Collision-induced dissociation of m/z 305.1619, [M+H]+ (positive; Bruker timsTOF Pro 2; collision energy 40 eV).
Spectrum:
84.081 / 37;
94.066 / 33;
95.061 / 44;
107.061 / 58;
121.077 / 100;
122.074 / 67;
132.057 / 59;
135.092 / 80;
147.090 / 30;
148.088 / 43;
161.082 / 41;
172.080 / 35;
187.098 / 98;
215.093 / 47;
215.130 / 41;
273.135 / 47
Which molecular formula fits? C15H20N4O3
2D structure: COCc1nocc1C(=O)N1CCC(c2c[nH]nc2C)CC1
